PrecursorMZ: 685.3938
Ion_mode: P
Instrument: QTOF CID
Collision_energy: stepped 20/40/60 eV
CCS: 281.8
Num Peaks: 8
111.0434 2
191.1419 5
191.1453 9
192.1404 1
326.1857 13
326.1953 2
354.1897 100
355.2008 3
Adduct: [2M+Na]+
Formula: C17H25N5O2
Smiles: CC(C)COc1ccc(C(C)(C)C(=O)N(C)Cc2nnn[nH]2)cc1
